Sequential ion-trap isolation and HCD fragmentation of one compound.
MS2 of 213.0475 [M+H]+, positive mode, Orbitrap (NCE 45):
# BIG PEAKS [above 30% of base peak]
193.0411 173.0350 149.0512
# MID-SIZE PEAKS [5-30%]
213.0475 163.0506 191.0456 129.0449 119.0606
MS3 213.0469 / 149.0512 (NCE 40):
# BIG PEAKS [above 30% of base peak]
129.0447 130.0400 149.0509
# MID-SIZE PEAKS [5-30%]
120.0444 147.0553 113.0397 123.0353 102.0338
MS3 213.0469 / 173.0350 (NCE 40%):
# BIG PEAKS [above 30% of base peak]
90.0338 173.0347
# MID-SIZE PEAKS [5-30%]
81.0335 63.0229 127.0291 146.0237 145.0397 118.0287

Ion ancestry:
C9H7F2N2O2+, minus CHFO2 gives C8H6FN2+
C9H7F2N2O2+, minus F2H2 gives C9H5N2O2+
1. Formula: C9H6F2N2O2
2. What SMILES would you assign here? C(F)(F)c1nc2ccc(C(=O)O)cc2[nH]1
